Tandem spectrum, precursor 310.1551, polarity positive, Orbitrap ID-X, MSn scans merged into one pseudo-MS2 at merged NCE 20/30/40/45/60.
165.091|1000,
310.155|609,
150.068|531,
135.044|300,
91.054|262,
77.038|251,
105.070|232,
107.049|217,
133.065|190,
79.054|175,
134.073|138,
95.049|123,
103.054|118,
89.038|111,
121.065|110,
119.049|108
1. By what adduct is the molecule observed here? [M+H]+
2. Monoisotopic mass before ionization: 309.1477
3. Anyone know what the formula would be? C18H19N3O2
4. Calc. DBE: 11
5. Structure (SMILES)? COc1ccc(CCNc2cnc3ccccc3n2)cc1OC
